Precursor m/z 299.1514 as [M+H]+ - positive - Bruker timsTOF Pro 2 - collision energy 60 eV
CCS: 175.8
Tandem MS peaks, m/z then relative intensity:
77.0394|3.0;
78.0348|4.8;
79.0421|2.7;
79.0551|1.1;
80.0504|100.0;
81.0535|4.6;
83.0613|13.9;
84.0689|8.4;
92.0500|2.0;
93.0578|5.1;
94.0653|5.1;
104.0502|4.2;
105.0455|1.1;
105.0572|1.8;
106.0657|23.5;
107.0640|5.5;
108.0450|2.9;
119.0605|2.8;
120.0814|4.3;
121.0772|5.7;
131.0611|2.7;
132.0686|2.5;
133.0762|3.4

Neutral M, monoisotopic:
298.1430
Deduce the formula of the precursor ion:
C16H19N4O2+
Q: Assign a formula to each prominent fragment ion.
121.0772 C7H9N2+, 106.0657 C7H8N+, 84.0689 C4H8N2+, 83.0613 C4H7N2+, 80.0504 C5H6N+
Annotate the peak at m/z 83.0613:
C4H7N2+
Loss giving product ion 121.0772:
C9H10N2O2
Provide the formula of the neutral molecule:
C16H18N4O2
Determine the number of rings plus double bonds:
10
Functional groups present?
amide; secondary amine; pyridine; piperazine
Give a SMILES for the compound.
O=C(c1cc(C2CC2)no1)N1CCNC(c2ccncc2)C1
